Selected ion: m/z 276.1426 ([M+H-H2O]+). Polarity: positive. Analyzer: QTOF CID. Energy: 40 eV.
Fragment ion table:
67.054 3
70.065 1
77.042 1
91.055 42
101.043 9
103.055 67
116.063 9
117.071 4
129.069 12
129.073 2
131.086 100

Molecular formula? C16H23NO2S
SMILES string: CSCC(C)(O)CNC(=O)C1(c2ccccc2)CCC1
